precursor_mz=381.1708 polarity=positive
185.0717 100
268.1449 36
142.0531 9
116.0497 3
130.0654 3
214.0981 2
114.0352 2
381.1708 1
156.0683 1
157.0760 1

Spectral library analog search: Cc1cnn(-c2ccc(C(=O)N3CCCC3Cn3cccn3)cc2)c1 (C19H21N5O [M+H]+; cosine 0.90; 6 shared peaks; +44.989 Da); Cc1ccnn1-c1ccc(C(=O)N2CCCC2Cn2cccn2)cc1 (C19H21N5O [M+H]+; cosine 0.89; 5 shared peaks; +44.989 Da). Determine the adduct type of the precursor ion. [M+H]+. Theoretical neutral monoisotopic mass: 380.1649. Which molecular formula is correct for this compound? C21H21FN4O2. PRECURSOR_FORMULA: C21H22FN4O2+. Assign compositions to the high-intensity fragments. 268.1449 C16H18N3O+, 142.0531 C9H6N2+. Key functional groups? amide; benzene ring; pyridine; piperidine; pyrazole; aryl fluoride. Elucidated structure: Cc1cc(C(=O)N2CCC(Oc3ncccc3F)CC2)nn1-c1ccccc1. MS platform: Bruker timsTOF Pro 2. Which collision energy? stepped 20/40/60 eV. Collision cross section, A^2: 194.7.
